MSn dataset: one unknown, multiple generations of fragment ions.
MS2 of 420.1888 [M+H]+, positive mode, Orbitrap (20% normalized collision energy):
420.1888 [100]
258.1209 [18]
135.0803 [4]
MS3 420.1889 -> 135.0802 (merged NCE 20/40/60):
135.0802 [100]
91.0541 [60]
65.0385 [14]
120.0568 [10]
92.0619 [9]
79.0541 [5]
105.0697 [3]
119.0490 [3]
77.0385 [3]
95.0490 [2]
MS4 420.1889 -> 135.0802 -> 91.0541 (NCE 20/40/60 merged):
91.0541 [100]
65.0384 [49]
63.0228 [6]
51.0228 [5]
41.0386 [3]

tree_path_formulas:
C22H25F3N3O2+ -(C13H14F3N3O)-> C9H11O+ -(C2H4O)-> C7H7+
{"formula": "C22H24F3N3O2", "smiles": "COc1ccc(CC(=O)N2CCC3CN(c4ccc(C(F)(F)F)cn4)CC32)cc1C"}
